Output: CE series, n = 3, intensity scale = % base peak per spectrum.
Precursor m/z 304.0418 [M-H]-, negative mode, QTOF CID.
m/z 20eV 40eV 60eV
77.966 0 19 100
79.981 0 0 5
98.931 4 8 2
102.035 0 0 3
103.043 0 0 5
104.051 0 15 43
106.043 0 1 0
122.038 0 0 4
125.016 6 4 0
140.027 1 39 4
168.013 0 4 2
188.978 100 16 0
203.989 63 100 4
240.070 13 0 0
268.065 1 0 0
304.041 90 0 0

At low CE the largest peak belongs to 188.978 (C7H6ClO2S-); by high CE, 77.966 (NO2S-) is largest.
Q: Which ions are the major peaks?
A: 240.070 C11H14NO3S-, 203.989 C7H7ClNO2S-, 188.978 C7H6ClO2S-, 77.966 NO2S-
Q: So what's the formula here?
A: C12H16ClNO4S
Q: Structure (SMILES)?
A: Clc1ccc(C)cc1S(=O)(=O)NC(C(=O)O)C(C)C
